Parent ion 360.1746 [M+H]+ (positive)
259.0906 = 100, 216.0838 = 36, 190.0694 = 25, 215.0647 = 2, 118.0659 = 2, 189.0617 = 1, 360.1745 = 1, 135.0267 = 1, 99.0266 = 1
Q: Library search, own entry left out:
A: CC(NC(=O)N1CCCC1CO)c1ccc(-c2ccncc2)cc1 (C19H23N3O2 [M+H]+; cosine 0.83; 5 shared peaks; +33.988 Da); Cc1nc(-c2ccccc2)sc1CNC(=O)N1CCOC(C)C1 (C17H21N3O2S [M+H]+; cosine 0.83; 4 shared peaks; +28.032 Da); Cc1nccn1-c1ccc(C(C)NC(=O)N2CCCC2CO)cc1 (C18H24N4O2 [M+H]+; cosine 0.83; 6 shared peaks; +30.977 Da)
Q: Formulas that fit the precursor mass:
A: C13H24F3N3O5 (+1.4 ppm), C19H25N3O2S (+1.6 ppm), C13H30ClN3O4S (+7.7 ppm), C16H21N7O3 (-9.1 ppm); 65 CHNOPSFCl formulas within 10 ppm
Q: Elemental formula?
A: C19H25N3O2S
Q: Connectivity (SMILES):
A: Cc1ccc(-c2nc(C)c(C(C)NC(=O)NC3CCOCC3)s2)cc1
Q: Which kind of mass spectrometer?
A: Bruker timsTOF Pro 2
Q: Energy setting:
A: 40 eV
Q: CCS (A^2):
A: 197.1
